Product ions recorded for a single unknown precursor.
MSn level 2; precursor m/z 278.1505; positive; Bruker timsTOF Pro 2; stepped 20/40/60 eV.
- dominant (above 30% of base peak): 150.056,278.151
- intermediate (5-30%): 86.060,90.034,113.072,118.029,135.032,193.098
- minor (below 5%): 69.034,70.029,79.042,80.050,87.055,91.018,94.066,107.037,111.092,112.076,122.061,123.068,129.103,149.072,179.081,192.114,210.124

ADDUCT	[M+H]+
NEUTRAL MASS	277.1426
PRECURSOR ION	C14H20N3O3+
FORMULA	C14H19N3O3
SMILES	COc1cc(CC(=O)N2CCNC(=O)CC2C)ccn1
